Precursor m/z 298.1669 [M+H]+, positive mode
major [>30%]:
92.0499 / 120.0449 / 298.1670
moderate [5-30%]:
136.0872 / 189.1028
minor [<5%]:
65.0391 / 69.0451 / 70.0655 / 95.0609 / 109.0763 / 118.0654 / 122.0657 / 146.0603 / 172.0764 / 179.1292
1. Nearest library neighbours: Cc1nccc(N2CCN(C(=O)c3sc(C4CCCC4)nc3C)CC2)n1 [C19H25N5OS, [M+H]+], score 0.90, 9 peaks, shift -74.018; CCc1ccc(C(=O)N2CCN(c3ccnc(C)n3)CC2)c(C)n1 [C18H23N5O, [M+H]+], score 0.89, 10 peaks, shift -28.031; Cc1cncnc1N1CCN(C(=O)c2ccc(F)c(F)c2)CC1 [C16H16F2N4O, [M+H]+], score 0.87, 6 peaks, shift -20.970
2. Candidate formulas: C16H19N5O (+2.2 ppm), C12H24FNO6 (+2.9 ppm), C12H25ClFN3O2 (-7.8 ppm), C13H29ClNO2P (-9.5 ppm); 19 CHNOPSFCl formulas within 10 ppm
3. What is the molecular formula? C16H19N5O
4. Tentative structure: Cc1nccc(N2CCN(C(=O)c3cccnc3C)CC2)n1
5. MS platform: Bruker timsTOF Pro 2
6. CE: stepped 20/40/60 eV
7. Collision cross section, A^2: 176.1
